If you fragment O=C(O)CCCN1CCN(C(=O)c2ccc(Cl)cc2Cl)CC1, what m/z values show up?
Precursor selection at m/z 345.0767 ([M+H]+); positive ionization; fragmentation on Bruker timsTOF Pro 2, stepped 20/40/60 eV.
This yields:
[108.9847, 5] <C6H2Cl+>
[144.9616, 28] <C6H3Cl2+>
[172.9576, 100] <C7H3Cl2O+>
[215.9992, 4] <C9H8Cl2NO+>
[242.0140, 3] <C11H10Cl2NO+>
[302.0355, 4] <C13H14Cl2NO3+>
[327.0672, 4] <C15H17Cl2N2O2+>
[345.0770, 73] <C15H19Cl2N2O3+>
CCS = 180.4
